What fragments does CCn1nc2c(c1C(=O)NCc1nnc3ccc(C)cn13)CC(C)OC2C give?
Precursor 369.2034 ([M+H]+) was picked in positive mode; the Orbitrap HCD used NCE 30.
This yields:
strong (>30%): 146.0709 207.1129
medium (5-30%): 134.0709 163.0864 189.1022 351.1938 369.2045
weak (<5%): 161.1070
